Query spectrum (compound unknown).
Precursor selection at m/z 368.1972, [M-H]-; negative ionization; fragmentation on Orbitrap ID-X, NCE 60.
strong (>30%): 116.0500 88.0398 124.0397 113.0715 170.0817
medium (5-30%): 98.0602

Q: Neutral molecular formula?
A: C21H27N3O3
Q: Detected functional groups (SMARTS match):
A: amide; benzene ring; indole; morpholine
Q: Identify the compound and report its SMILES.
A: CC(NC(=O)C1CCC1)C(=O)N1CCOCC1Cc1c[nH]c2ccccc12
